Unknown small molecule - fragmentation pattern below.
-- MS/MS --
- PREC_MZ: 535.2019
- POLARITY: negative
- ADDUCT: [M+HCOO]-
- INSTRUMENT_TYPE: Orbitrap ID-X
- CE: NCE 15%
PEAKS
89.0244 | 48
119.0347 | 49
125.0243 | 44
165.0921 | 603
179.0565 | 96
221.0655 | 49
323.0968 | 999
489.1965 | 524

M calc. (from [M+HCOO]-): 535.2019 - 44.9982 = 490.2037 Da
Considering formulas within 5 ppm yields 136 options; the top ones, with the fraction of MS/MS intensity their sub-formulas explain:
C19H26N10O6 0.0 ppm, 100%
C23H35FO8S +0.1 ppm, 100%
C21H29F3N4O6 -0.5 ppm, 100%
C22H34O12 -2.7 ppm, 100%
Tie-break: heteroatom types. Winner C22H34O12 (-2.7 ppm, RDBE 6); runner-up C19H26N10O6 needs more element kinds.
What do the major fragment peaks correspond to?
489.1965 C22H33O12-, loss of formic acid from the adduct (CH2O2)
323.0968 C12H19O10-, loss of C11H16O4
221.0655 C8H13O7-, loss of C15H22O7
179.0565 C6H11O6-, loss of C17H24O8
165.0921 C10H13O2-, loss of C13H22O12
119.0347 C4H7O4-, loss of C19H28O10
89.0244 C3H5O3-, loss of C20H30O11
Fragmentation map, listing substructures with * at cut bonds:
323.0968 *C1OC(COC2OC(CO)C(O)C(O)C2O)C(O)C(O)C1O
221.0655 *OC(*)COC1OC(CO)C(O)C(O)C1O
179.0565 *OC1OC(CO)C(O)C(O)C1O
165.0921 *OC(=O)C1=C(C)C=CCC1(C)C
Identify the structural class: Organooxygen compounds / Carbohydrates and carbohydrate conjugates
Which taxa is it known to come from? Gardenia jasminoides
Matched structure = jasminoside R, C22H34O12, CC1=C(C(=O)OC2OC(COC3OC(CO)C(O)C(O)C3O)C(O)C(O)C2O)C(C)(C)CC=C1
